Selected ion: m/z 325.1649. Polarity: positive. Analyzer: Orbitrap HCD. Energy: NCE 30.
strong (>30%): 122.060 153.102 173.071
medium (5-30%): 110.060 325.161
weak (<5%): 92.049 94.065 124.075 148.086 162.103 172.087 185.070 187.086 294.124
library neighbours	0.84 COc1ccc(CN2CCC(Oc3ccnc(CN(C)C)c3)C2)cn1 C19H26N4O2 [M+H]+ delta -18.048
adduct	[M+H]+
formula	C18H20N4O2
name	3-(1H-1,3-BENZODIAZOL-2-YL)-N-[(2-METHOXYPYRIDIN-3-YL)METHYL]-N-METHYLPROPANAMIDE
smiles	COc1ncccc1CN(C)C(=O)CCc1nc2ccccc2[nH]1
